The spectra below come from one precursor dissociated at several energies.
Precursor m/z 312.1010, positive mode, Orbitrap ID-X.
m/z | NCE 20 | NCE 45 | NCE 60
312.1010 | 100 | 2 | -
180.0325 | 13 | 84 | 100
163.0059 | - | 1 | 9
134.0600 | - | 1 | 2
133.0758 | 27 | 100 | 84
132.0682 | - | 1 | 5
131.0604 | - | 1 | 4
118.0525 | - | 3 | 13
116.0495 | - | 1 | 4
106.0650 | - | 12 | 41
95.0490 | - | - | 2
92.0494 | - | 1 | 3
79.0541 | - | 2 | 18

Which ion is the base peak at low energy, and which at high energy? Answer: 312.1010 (C16H15ClN5+) and 180.0325 (C8H7ClN3+), respectively.
ADDUCT	[M+H]+
FRAGMENTS	180.0325 C8H7ClN3+, 133.0758 C8H9N2+, 118.0525 C7H6N2+, 106.0650 C7H8N+
FORMULA	C16H14ClN5
SMILES	Clc1ccc2ncnc(N3C4CCC3c3cn[nH]c3C4)c2c1
